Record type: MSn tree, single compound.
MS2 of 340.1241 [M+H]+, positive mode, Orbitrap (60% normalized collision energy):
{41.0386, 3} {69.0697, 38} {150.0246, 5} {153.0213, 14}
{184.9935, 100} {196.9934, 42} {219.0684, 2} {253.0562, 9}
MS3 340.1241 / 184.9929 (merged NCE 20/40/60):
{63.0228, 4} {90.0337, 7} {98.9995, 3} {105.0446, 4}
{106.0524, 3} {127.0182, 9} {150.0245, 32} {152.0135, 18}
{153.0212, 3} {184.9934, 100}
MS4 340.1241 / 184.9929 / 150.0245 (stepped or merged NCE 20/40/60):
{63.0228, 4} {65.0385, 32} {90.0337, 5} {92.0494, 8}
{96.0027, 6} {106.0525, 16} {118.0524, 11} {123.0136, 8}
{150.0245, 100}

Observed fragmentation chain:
C16H23ClN3OS+, minus C9H17NO gives C7H6ClN2S+, minus Cl gives C7H6N2S+
Chemical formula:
C16H22ClN3OS
Report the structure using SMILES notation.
CC(C)C(=O)NC(=S)Nc1cccc(Cl)c1N1CCCCC1
